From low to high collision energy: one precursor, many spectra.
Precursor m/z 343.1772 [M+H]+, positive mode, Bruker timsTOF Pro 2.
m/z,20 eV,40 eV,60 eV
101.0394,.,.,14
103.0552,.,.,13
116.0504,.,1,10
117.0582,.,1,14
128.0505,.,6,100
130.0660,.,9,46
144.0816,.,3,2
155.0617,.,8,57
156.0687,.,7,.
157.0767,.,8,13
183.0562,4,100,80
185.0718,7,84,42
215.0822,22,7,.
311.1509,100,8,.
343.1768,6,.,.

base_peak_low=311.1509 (C17H19N4O2+); base_peak_high=128.0505 (C9H6N+)
Question: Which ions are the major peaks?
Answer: 311.1509 C17H19N4O2+, 215.0822 C12H11N2O2+, 185.0718 C11H9N2O+, 183.0562 C11H7N2O+, 157.0767 C10H9N2+, 155.0617 C10H7N2+, 128.0505 C9H6N+
Question: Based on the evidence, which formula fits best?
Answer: C18H22N4O3
Question: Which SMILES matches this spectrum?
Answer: COCc1c(C(=O)N2CC(C)C(C(N)=O)C2)cnn1-c1ccccc1
